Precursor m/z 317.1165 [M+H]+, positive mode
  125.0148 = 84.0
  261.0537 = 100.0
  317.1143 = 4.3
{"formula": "C16H17ClN4O", "precursor_ion": "C16H18ClN4O+", "fragments": "261.0537 C12H10ClN4O+; 125.0148 C7H6Cl+", "groups": "benzene ring, pyrazole, pyrimidine, aryl chloride", "smiles": "CC(C)(C)n1ncc2c(=O)n(Cc3ccccc3Cl)cnc21", "instrument": "Orbitrap ID-X", "collision_energy": "NCE 30"}
